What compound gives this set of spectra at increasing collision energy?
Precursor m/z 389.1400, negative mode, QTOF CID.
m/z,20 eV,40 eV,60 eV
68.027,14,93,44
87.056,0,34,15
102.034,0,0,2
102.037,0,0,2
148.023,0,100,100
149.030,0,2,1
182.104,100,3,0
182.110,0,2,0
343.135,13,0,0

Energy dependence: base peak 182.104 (C7H12N5O-) at low CE -> 148.023 (C8H6NS-) at high CE.
1. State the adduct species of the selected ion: [M+HCOO]-
2. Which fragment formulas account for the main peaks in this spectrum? 343.135 C16H19N6OS-; 182.104 C7H12N5O-; 148.023 C8H6NS-; 87.056 C3H7N2O-; 68.027 C2H2N3-
3. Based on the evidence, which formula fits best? C16H20N6OS
4. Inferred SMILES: CN(CCn1cnnc1)CC(=O)NCCc1nc2ccccc2s1
